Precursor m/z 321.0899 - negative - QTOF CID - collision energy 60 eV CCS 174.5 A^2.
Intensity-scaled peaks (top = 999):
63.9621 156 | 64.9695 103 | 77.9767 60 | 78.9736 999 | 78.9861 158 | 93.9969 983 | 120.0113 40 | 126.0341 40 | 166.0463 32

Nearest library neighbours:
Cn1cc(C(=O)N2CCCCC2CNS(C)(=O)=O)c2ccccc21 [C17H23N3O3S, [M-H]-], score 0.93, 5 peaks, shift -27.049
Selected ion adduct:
[M-H]-
Candidate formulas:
C9H19N6O3PS (-1.6 ppm), C13H17F3N2O2S (+2.8 ppm), C15H18ClF3O2 (+7.6 ppm); 71 CHNOPSFCl formulas within 10 ppm
Based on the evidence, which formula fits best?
C13H17F3N2O2S
Ring/double-bond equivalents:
5
Molecular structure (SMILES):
O=S(C)(=O)NC1CCN(Cc2ccc(C(F)(F)F)cc2)C1
